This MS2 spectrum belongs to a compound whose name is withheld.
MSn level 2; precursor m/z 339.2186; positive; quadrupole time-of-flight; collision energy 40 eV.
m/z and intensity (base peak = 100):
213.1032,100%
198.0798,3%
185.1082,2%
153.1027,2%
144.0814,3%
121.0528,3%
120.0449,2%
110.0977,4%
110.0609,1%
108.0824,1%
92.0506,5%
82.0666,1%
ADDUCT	[M+H]+
NEUTRAL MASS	338.2107
PRECURSOR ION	C20H27N4O+
FRAGMENTS	213.1032 C13H13N2O+; 110.0977 C7H12N+; 92.0506 C6H6N+
FORMULA	C20H26N4O
RDBE	10
GROUPS	amide, tertiary amine, pyridine, pyrrolidine
SMILES	Cc1cc(C(=O)N2CCC3(CN(C)C3)C2)c(C)n1Cc1ccncc1
NAME	6-{2,5-dimethyl-1-[(pyridin-4-yl)methyl]-1H-pyrrole-3-carbonyl}-2-methyl-2,6-diazaspiro[3.4]octane
